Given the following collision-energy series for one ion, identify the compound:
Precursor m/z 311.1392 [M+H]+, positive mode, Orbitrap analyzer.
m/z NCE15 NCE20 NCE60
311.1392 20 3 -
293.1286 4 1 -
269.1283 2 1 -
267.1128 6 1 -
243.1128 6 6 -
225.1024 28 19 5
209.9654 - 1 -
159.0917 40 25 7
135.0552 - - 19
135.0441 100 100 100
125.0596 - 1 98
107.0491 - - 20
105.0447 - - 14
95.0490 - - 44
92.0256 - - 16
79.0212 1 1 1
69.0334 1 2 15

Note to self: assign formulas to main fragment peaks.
225.1024 C14H13N2O+, 159.0917 C10H11N2+, 135.0552 C7H7N2O+, 135.0441 C8H7O2+, 107.0491 C7H7O+, 105.0447 C6H5N2+, 95.0490 C6H7O+, 92.0256 C6H4O+
What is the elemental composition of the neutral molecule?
C18H18N2O3
Compound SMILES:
COc1cccc(C(=O)N2c3ccccc3NC(=O)CC2C)c1
Which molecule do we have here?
5-(3-methoxybenzoyl)-4-methyl-1,3,4,5-tetrahydro-2H-1,5-benzodiazepin-2-one
